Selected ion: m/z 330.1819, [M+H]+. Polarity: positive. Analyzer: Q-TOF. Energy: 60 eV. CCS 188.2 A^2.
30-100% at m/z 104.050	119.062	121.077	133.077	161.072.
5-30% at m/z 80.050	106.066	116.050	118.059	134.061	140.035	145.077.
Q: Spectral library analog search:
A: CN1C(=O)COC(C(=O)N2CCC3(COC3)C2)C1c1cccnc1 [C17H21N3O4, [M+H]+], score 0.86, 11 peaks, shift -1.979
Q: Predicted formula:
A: C18H23N3O3
Q: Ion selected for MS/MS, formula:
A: C18H24N3O3+
Q: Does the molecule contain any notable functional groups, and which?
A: amide; lactam; pyridine; morpholine
Q: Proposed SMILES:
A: CN1C(=O)COC(C(=O)N2CC3(CCCC3)C2)C1c1cccnc1
